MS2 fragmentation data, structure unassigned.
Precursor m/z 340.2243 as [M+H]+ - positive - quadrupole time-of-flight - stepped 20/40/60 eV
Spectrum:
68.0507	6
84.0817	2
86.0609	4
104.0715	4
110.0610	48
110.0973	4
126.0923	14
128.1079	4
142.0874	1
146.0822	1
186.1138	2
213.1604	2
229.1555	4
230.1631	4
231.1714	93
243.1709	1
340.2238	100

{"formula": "C17H29N3O4", "smiles": "Cc1noc(C)c1CN1CC(COCC(=O)N(C)C)OC(C)(C)C1", "name": "2-({4-[(3,5-dimethyl-1,2-oxazol-4-yl)methyl]-6,6-dimethylmorpholin-2-yl}methoxy)-N,N-dimethylacetamide"}
